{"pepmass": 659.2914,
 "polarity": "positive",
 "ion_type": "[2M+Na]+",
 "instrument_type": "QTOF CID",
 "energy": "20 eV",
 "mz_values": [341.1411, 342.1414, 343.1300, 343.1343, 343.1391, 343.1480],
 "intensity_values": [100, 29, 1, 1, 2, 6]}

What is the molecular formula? C16H22N4OS
Double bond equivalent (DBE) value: 8
